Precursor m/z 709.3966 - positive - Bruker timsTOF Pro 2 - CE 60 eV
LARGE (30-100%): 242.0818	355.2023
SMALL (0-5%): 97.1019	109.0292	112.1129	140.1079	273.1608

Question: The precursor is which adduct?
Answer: [2M+H]+
Question: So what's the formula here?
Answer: C21H26N2O3
Question: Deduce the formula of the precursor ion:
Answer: C42H53N4O6+
Question: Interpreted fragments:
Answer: 355.2023 C21H27N2O3+; 242.0818 C14H12NO3+; 140.1079 C8H14NO+
Question: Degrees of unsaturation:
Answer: 10
Question: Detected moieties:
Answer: amide, benzene ring, piperidine, furan
Question: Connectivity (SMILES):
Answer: Cc1ccc(C(=O)N2CC(C)CC(C)C2)cc1NC(=O)c1ccoc1C
